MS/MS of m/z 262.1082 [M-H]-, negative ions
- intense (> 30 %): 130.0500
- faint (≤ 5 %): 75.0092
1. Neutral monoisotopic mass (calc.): 263.1158
2. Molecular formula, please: C14H17NO4
3. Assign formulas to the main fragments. 130.0500 C5H8NO3-
4. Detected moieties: carboxylic acid; amide; benzene ring
5. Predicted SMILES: c1(C)ccc(CC(=O)NC2CCOC2C(=O)O)cc1
6. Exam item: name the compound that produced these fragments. rac-(2R,3S)-3-[2-(4-methylphenyl)acetamido]oxolane-2-carboxylic acid
7. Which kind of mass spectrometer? Bruker timsTOF Pro 2
8. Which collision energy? 40 eV
9. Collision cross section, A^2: 167.4
